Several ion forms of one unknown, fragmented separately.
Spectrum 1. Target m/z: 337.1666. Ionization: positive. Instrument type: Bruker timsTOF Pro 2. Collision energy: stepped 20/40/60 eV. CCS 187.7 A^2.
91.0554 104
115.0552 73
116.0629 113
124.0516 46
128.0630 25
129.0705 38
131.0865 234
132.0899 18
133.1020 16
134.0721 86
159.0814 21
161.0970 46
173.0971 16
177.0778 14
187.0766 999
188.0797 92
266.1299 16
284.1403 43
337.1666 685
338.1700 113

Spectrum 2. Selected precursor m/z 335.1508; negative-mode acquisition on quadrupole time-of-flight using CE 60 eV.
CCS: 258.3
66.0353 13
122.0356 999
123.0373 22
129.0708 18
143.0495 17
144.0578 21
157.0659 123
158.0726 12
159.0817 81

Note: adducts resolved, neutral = 336.1593 from 337.1666 as [M+H]+; 336.1581 from 335.1508 as [M-H]-.
FORMULA	C19H20N4O2
FRAGMENTS	from the [M-H]- precursor, 159.0817 C11H11O-, 157.0659 C11H9O-, 122.0356 C5H4N3O-
NAME	N-[1-(2-cyanoethyl)-3-methyl-1H-pyrazol-5-yl]-3,4,7-trimethyl-1-benzofuran-2-carboxamide
SMILES	C(C#N)Cn1nc(C)cc1NC(=O)c1oc2c(C)ccc(C)c2c1C
